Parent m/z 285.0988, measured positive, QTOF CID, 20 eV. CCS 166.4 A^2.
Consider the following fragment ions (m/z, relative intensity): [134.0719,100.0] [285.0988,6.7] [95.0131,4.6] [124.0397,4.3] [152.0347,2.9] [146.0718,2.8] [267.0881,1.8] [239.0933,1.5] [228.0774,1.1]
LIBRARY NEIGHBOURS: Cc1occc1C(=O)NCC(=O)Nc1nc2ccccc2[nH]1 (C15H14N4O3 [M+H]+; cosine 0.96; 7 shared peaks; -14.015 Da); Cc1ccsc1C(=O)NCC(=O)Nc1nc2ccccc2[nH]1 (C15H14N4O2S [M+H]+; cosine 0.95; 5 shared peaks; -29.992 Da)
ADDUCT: [M+H]+
NEUTRAL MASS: 284.0909
CANDIDATE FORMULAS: C11H13FN4O4 (-2.0 ppm), C14H12N4O3 (+2.1 ppm), C9H13ClN8O (+5.1 ppm), C8H14F2N4O5 (-6.0 ppm); 32 CHNOPSFCl formulas within 10 ppm
FORMULA: C14H12N4O3
PRECURSOR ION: C14H13N4O3+
SMILES: O=C(CNC(=O)c1ccoc1)Nc1nc2ccccc2[nH]1
